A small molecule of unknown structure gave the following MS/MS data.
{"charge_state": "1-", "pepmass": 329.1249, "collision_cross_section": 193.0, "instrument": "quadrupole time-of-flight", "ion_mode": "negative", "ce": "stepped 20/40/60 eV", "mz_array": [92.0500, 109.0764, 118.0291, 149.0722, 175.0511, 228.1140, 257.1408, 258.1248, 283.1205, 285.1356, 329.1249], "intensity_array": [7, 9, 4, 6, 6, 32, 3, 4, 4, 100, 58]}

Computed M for [M-H]-: 329.1249 + 1.0073 = 330.1322
56 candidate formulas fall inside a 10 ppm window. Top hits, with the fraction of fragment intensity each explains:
C16H26O3S2 -0.5 ppm, 60%
C16H18N4O4 -1.9 ppm, 89%
C8H20ClFN8O3 -2.8 ppm, 89%
C13H27FO4S2 -3.9 ppm, 62%
Fragment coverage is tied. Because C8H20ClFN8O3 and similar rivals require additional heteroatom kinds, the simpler C16H18N4O4 is chosen (-1.9 ppm; RDBE 10).
Peak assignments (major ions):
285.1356 C15H17N4O2-, loss of carbon dioxide (CO2)
283.1205 C15H15N4O2-, loss of formic acid (or H2O + CO) (CH2O2)
258.1248 C14H16N3O2-, loss of C2HNO2
228.1140 C13H14N3O-, loss of C3H3NO3
175.0511 C9H7N2O2-, loss of C7H10N2O2
149.0722 C8H9N2O-, loss of C8H8N2O3
118.0291 C7H4NO-, loss of C9H13N3O3
109.0764 C6H9N2-, loss of C10H8N2O4
92.0500 C6H6N-, loss of C10H11N3O4
Which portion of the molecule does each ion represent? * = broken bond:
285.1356 *CNC(=O)c1ccc(NC(=O)c2c(C)nn(C)c2C)cc1
283.1205 *CNC(=O)c1ccc(NC(=O)c2c(C)nn(C)c2C)cc1
258.1248 *C(=O)c1ccc(NC(=O)c2c(C)nn(C)c2C)cc1
228.1140 *c1ccc(NC(=O)c2c(C)nn(C)c2C)cc1
Final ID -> C(NC(=O)c1ccc(NC(=O)c2c(C)nn(C)c2C)cc1)C(=O)O | C16H18N4O4
